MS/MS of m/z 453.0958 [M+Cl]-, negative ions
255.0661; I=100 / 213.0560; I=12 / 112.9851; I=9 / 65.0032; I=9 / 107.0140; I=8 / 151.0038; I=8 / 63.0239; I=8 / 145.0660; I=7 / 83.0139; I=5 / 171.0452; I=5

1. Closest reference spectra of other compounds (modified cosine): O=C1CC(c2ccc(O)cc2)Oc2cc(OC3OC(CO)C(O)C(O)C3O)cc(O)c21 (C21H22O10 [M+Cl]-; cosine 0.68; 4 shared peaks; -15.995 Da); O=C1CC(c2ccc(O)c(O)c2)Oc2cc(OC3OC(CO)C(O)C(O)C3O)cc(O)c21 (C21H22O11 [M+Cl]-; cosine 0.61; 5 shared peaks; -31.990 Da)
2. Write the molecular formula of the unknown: C21H22O9
3. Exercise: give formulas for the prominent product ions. 255.0661 C15H11O4-; 213.0560 C13H9O3-; 151.0038 C7H3O4-; 107.0140 C6H3O2-; 83.0139 C4H3O2-; 65.0032 C4HO-; 63.0239 C5H3-
4. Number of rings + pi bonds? 11
5. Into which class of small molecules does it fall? Phenylpropanoids and polyketides / Flavonoids
6. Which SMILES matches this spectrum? O=C1CC(c2ccccc2)Oc2cc(OC3OC(CO)C(O)C(O)C3O)cc(O)c21
7. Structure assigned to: Pinocembrin-7-O-D-glucoside
8. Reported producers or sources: Viscum articulatum, Viscum coloratum
9. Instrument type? Orbitrap ID-X, MSn scans merged into one pseudo-MS2
10. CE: NCE 15/20/40/60 merged
